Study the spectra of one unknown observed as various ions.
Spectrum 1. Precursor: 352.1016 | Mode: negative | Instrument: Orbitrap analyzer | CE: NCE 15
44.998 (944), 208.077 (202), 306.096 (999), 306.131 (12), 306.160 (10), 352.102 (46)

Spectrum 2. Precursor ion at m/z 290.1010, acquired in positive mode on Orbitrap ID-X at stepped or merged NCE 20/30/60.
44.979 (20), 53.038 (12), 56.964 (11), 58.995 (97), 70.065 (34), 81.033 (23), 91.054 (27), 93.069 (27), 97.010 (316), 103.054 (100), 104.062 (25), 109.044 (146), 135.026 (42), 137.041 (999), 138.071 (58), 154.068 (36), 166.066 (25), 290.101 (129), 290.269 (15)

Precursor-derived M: 307.1034 from 352.1016 as [M+HCOO]-, 307.1043 from 290.1010 as [M+H-H2O]+.
FORMULA: C16H18FNO2S
FRAGMENTS: from the [M+H-H2O]+ precursor, 138.071 C8H9FN+; 137.041 C8H9S+; 109.044 C7H6F+; 103.054 C8H7+; 97.010 C5H5S+
SMILES: CC(O)(CNC(=O)Cc1ccc(F)cc1)Cc1ccsc1
NAME: 2-(4-fluorophenyl)-N-{2-hydroxy-2-[(thiophen-3-yl)methyl]propyl}acetamide
